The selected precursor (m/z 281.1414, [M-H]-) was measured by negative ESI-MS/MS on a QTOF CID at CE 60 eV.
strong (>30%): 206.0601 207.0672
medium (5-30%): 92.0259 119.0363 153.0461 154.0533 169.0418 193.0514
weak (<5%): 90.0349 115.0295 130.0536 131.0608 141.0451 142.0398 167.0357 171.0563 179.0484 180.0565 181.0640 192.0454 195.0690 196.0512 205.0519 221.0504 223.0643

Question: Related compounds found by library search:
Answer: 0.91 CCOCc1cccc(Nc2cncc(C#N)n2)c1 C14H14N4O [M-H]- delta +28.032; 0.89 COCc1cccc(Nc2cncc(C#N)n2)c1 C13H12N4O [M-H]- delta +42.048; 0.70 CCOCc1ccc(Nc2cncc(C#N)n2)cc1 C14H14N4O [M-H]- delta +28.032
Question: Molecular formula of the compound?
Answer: C16H18N4O
Question: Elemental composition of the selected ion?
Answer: C16H17N4O-
Question: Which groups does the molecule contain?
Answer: aniline nitrogen; nitrile; benzene ring
Question: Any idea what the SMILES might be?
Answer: CC(C)(C)OCc1cccc(Nc2cncc(C#N)n2)c1
